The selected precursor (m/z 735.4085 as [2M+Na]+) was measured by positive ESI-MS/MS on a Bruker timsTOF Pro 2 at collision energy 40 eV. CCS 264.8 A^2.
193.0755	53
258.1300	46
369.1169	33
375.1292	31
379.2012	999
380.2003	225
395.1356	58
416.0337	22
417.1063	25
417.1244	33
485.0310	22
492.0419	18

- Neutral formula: C21H28N2O3
- Output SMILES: O=C(c1ccccc1)N1CCC(C(=O)N2CCC(O)C23CCCC3)CC1
- What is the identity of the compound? 1-(1-benzoylpiperidine-4-carbonyl)-1-azaspiro[4.4]nonan-4-ol
